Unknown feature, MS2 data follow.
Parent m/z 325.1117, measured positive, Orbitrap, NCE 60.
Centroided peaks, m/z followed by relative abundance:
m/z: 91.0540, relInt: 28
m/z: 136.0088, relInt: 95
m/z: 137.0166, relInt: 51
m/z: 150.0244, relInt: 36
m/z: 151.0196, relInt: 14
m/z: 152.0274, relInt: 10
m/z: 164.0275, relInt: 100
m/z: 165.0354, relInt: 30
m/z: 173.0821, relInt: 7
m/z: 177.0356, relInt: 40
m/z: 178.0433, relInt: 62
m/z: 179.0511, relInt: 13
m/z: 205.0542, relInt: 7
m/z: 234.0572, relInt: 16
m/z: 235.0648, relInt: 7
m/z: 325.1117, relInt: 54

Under [M+H]+, neutral M equals 325.1117 - 1.0073 = 324.1044 Da.
Got 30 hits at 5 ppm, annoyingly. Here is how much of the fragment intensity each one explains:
C17H16N4OS -0.2 ppm, 100%
C16H18ClFN2O2 +1.0 ppm, 99%
C14H17FN4O2S -3.7 ppm, 100%
Parsimony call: C17H16N4OS (-0.2 ppm, RDBE 12) beats C14H17FN4O2S, which covers the fragments equally but needs more heteroatom kinds.
Going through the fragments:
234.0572 C10H10N4OS+, loss of C7H7
178.0433 C8H8N3S+, loss of C9H9NO
177.0356 C8H7N3S+, loss of C9H10NO
165.0354 C7H7N3S+, loss of C10H10NO
164.0275 C7H6N3S+, loss of C10H11NO
151.0196 C6H5N3S+, loss of C11H12NO
137.0166 C6H5N2S+, loss of C11H12N2O
136.0088 C6H4N2S+, loss of C11H13N2O
91.0540 C7H7+, loss of C10H10N4OS; benzyl/tropylium
Product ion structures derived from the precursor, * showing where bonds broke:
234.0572 *N1CCN(c2nc3cnccc3s2)CC1=O
151.0196 *N(*)c1nc2cnccc2s1
137.0166 *c1nc2cnccc2s1
136.0088 *c1nc2cnccc2s1
Candidate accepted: O=C1CN(c2nc3cnccc3s2)CCN1Cc1ccccc1, C17H16N4OS.
